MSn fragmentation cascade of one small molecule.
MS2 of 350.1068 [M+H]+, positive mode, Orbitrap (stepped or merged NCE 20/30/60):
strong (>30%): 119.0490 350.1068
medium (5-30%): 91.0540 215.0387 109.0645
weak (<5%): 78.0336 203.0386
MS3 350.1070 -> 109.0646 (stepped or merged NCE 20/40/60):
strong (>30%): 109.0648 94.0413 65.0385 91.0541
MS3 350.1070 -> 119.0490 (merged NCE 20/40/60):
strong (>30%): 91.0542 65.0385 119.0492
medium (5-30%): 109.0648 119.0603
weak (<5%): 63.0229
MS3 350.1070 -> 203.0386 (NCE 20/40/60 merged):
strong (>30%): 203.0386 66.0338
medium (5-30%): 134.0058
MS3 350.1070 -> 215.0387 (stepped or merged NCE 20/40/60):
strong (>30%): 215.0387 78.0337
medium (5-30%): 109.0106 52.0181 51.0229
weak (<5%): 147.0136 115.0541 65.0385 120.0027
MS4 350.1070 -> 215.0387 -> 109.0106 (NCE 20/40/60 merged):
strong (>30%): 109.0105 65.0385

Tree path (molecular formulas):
C18H16N5OS+ -(C10H9N5S)-> C8H7O+
C18H16N5OS+ -(C9H9NO)-> C9H7N4S+
C18H16N5OS+ -(C8H9NO)-> C10H7N4S+
{"formula": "C18H15N5OS", "smiles": "Cc1ccccc1C(=O)NCc1nnc2ccc(-c3ccsc3)nn12"}
